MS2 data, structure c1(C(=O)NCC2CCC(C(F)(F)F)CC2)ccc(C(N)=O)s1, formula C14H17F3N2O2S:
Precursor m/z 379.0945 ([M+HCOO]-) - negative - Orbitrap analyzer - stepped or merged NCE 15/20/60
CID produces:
high: 126.002 [C5H4NOS-]; 333.089 [C14H16F3N2O2S-]
mid: 41.998 [CNO-]; 44.998; 56.980; 82.996 [C4H3S-]
